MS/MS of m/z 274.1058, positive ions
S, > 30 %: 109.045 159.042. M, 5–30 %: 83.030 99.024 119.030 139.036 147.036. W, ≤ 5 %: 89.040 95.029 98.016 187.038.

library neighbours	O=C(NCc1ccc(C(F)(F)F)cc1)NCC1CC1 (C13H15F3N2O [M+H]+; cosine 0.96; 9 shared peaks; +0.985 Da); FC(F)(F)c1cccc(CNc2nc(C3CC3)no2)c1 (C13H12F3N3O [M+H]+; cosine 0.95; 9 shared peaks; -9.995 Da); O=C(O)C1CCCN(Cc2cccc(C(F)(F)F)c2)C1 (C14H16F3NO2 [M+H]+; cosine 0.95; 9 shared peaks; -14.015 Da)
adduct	[M+H]+
candidate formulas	C8H12FN7O3 (-0.2 ppm), C13H14F3NO2 (+3.1 ppm), C10H15N3O6 (+8.9 ppm); 29 CHNOPSFCl formulas within 10 ppm
formula	C13H14F3NO2
smiles	Cc1ccc(C(=O)NC2CC(O)C2)cc1C(F)(F)F
instrument	Bruker timsTOF Pro 2
collision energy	60 eV
